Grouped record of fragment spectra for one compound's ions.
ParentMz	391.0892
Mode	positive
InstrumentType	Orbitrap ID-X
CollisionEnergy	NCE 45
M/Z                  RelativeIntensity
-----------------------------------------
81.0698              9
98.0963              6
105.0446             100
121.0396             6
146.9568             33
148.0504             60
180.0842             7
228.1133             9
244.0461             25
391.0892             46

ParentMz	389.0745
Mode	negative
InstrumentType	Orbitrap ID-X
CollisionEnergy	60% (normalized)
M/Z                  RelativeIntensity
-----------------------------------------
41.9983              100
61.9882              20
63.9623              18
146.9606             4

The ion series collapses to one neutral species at 390.0819 from 391.0892 as [M+H]+, 390.0818 from 389.0745 as [M-H]-.
Formula: C17H18N4O3S2
Fragments: from the [M+H]+ precursor, 244.0461 C10H14NO2S2+; 228.1133 C13H14N3O+; 148.0504 C7H6N3O+; 146.9568 C4H3O2S2+; 81.0698 C6H9+
Smiles: c1(-c2cccnc2)noc(C2(NS(=O)(=O)c3cccs3)CCCCC2)n1
